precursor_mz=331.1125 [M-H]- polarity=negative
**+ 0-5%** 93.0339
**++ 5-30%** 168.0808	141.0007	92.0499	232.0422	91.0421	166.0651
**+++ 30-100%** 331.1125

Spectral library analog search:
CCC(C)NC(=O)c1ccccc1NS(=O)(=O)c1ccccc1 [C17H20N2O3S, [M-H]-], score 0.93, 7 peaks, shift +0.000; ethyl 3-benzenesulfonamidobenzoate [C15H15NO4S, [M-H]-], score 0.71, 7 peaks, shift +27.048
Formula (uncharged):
C17H20N2O3S
Inferred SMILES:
CCOC(=O)c1c(-c2ccc(OC)cc2)csc1N=CN(C)C
Molecule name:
ethyl 2-{[(dimethylamino)methylene]amino}-4-(4-methoxyphenyl)-3-thiophenecarboxylate
MS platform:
Orbitrap ID-X
Energy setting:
merged NCE 20/60
